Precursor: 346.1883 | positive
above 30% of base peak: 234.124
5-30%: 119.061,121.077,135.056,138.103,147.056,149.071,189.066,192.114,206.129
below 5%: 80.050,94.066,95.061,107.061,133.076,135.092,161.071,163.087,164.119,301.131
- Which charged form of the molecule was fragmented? [M+H]+
- Formula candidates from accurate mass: C14H24FN5O4 (-0.6 ppm), C15H28N3O4P (-2.1 ppm), C17H23N5O3 (+2.7 ppm), C11H25F2N5O5 (-3.9 ppm); 37 CHNOPSFCl formulas within 10 ppm
- Write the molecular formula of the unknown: C17H23N5O3
- Molecular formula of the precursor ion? C17H24N5O3+
- Canonical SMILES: CCN1C(=O)CCC(C(=O)N(C)Cc2ccon2)C1c1cnn(C)c1
- Instrument: Bruker timsTOF Pro 2
- CE: stepped 20/40/60 eV
- CCS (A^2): 181.7
